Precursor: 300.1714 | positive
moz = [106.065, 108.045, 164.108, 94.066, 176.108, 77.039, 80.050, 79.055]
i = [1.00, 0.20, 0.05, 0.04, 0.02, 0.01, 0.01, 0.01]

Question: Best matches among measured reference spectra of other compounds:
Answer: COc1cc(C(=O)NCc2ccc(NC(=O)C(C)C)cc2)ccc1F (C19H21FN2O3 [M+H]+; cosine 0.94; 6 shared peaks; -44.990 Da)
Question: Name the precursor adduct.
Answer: [M+H]+
Question: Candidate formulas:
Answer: C10H21N9S (+0.2 ppm), C11H27Cl2N5 (-0.8 ppm), C17H21N3O2 (+2.5 ppm); 22 CHNOPSFCl formulas within 10 ppm
Question: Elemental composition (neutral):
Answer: C17H21N3O2
Question: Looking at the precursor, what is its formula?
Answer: C17H22N3O2+
Question: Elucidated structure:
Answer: CC(C)C(=O)Nc1ccc(CNC(=O)c2cccn2C)cc1
Question: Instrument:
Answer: Bruker timsTOF Pro 2
Question: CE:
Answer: 40 eV
Question: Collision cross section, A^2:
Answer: 178.6
